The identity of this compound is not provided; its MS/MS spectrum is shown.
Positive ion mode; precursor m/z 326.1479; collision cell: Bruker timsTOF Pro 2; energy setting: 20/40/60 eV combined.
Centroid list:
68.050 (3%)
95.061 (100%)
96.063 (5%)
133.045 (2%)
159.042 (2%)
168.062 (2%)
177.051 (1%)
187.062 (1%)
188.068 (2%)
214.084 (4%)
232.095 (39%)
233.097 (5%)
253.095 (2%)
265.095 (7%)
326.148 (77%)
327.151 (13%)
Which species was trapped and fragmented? [M+H]+
The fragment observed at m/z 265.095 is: C14H12F3N2+
Q: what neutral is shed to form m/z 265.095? C2H7NO
What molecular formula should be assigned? C16H18F3N3O
Tentative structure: Cc1c[nH]nc1CN1CCOC(c2cccc(C(F)(F)F)c2)C1
